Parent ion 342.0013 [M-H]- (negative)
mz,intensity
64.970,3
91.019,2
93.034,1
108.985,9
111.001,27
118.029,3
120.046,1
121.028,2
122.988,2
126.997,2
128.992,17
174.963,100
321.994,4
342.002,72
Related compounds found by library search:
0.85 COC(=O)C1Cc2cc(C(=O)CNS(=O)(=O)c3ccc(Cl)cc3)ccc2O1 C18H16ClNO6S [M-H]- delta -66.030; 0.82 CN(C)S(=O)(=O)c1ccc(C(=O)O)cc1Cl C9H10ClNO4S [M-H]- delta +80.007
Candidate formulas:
C14H11ClFNO4S (+1.3 ppm), C9H15Cl2N5OS2 (-2.7 ppm), C17H10ClNO3S (+4.6 ppm); 109 CHNOPSFCl formulas within 10 ppm
Molecular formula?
C14H11ClFNO4S
Fragmentation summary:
321.994 C14H9ClNO4S-; 174.963 C6H4ClO2S-; 128.992 C6H3ClF-; 118.029 C7H4NO-; 111.001 C6H4Cl-; 108.985 C6H2Cl-; 64.970 HO2S-
Neutral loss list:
FH (hydrogen fluoride) to 321.994
Candidate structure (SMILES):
O=S(=O)(NCc1ccc2c(c1)OCO2)c1ccc(Cl)cc1F
Instrument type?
Bruker timsTOF Pro 2
CE:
stepped 20/40/60 eV
CCS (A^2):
172.4
